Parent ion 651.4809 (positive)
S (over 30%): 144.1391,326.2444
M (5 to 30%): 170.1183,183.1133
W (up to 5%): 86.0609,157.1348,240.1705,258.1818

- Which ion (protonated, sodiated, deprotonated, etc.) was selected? [2M+H]+
- Based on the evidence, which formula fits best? C17H31N3O3
- Proposed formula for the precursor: C34H63N6O6+
- Deduced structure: CCCN1CC(CNC(=O)N2CCCOC(C(C)C)C2)CC1=O
- What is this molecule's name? N-[(5-oxo-1-propylpyrrolidin-3-yl)methyl]-2-(propan-2-yl)-1,4-oxazepane-4-carboxamide
- Instrument: Bruker timsTOF Pro 2
- Collision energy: 40 eV
- CCS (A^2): 254.4
